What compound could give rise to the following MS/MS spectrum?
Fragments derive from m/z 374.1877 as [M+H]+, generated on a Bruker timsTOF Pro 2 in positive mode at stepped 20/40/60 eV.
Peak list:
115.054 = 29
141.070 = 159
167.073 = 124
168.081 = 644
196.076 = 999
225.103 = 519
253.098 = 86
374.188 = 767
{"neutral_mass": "373.1790", "precursor_ion": "C23H24N3O2+", "formula": "C23H23N3O2", "rdbe": "14", "groups": "amide, benzene ring, pyridine", "smiles": "CCc1ccccc1NC(=O)CNC(=O)c1ccc(-c2ccccc2)nc1C"}
